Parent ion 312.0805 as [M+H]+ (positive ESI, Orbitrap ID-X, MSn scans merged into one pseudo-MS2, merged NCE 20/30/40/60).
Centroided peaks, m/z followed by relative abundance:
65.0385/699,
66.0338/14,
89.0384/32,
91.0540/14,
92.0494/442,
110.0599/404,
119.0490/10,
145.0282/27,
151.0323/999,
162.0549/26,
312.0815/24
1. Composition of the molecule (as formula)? C16H13N3O2S
2. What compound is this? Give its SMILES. Cc1cccc(NC(=S)NC(=O)c2cc3ccccc3o2)n1
3. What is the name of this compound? N-[(6-methylpyridin-2-yl)carbamothioyl]-1-benzofuran-2-carboxamide
